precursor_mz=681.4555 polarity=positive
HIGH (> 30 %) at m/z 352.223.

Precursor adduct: [2M+Na]+
Determine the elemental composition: C17H27N7
Assign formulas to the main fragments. 352.223 C17H27N7Na+
Instrument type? Bruker timsTOF Pro 2
Energy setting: stepped 20/40/60 eV
Collision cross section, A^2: 252.4
